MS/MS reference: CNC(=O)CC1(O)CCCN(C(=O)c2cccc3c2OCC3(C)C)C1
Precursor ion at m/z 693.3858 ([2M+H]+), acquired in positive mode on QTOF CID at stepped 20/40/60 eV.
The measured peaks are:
30-100%: 175.077 [C11H11O2+] / 347.198 [C19H27N2O4+] | 5-30%: 155.117 [C8H15N2O+] / 175.072
